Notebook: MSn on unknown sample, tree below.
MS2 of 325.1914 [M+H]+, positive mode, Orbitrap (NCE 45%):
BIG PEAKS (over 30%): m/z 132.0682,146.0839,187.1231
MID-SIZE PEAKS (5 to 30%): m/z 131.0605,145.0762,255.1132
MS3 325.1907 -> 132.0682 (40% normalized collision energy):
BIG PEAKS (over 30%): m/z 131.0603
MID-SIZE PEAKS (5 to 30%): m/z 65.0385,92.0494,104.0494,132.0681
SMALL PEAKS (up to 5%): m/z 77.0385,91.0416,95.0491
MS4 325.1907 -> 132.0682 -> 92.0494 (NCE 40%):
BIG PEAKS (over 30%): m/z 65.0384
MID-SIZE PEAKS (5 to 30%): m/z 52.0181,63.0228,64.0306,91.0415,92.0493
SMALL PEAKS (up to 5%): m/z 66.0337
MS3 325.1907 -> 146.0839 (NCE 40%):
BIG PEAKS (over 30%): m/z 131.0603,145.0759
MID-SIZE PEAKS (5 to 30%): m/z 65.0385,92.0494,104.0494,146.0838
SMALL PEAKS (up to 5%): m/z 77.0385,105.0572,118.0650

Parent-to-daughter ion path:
C20H25N2O2+ -(C12H17O2)-> C8H8N2+ -(C2H2N)-> C6H6N+
C20H25N2O2+ -(C11H15O2)-> C9H10N2+
Molecular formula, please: C20H24N2O2. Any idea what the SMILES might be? c1cc(OC)ccc1OCc1nc2ccccc2n1CC(C)CC.
